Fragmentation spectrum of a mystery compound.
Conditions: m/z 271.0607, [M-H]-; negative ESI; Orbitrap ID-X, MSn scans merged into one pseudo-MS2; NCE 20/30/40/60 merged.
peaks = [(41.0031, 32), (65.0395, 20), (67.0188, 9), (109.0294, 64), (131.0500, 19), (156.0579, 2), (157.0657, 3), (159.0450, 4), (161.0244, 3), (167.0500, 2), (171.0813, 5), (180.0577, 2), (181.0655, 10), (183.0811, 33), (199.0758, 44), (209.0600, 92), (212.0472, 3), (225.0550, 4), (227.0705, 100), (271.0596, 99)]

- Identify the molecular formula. C15H12O5
- Enter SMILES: Cc1cc(O)c2c(c1)C(=O)OC2c1c(O)cccc1O
- What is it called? 3-(2,6-dihydroxyphenyl)-4-hydroxy-6-methyl-3H-2-benzofuran-1-one
